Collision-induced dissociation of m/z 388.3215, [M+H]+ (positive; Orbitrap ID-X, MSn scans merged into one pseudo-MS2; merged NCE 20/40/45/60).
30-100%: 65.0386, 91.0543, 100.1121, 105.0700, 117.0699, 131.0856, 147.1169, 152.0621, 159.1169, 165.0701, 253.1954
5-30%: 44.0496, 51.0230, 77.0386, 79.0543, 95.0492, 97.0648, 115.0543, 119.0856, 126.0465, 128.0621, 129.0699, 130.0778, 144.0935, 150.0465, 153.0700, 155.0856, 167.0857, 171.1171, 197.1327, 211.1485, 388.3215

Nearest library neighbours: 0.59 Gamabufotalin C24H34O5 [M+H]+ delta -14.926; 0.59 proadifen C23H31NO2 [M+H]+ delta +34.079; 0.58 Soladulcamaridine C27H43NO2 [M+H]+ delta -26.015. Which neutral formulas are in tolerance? C25H41NO2 (+1.3 ppm), C22H42FNO3 (-1.7 ppm), C20H42ClN5 (+3.5 ppm); 4 CHNOPSFCl formulas within 5 ppm. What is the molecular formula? C25H41NO2. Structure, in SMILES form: CCN(CC)CCOC1CCC2(C)C(=CCC3C4CCC(=O)C4(C)CCC32)C1.
